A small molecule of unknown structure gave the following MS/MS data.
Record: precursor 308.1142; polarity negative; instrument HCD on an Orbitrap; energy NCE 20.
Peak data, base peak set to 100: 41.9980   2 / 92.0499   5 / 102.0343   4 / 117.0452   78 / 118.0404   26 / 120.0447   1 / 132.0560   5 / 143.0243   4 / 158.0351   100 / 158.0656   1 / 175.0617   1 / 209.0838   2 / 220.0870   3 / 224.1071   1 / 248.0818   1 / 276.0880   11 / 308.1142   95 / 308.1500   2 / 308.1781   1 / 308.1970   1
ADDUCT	[M-H]-
NEUTRAL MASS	309.1226
PRECURSOR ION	C16H14N5O2-
FRAGMENTS	158.0351 C8H4N3O-; 118.0404 C6H4N3-; 117.0452 C7H5N2-
FORMULA	C16H15N5O2
RDBE	12
GROUPS	amide; methoxy; benzene ring
SMILES	COc1ccccc1C=NNC(=O)Cn1nc2ccccc2n1
